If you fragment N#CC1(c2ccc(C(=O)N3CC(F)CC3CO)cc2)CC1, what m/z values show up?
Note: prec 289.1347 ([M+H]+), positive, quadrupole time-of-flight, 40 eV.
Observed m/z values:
# mz  Abund  assignment
91.055  0.031
102.073  0.044  C5H9FN+
115.055  0.560  C6H8FO+
116.051  0.099  C5H7FNO+
140.050  0.095
141.058  0.214
142.065  0.346  C10H8N+
170.061  1.000
Ion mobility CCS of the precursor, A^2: 173.8
